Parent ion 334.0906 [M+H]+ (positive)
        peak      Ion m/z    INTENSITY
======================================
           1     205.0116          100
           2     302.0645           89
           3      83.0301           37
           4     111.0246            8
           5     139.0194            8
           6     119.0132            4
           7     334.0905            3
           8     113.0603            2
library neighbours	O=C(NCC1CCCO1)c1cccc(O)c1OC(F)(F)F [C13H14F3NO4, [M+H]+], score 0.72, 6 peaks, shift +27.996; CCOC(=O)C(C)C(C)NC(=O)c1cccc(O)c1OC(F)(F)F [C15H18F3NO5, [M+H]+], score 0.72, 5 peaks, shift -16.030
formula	C14H14F3NO5
precursor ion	C14H15F3NO5+
smiles	COC(=O)C1(CNC(=O)c2cccc(O)c2OC(F)(F)F)CC1
name	methyl 1-({[3-hydroxy-2-(trifluoromethoxy)phenyl]formamido}methyl)cyclopropane-1-carboxylate
instrument	Bruker timsTOF Pro 2
collision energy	20/40/60 eV combined
ccs	165.4
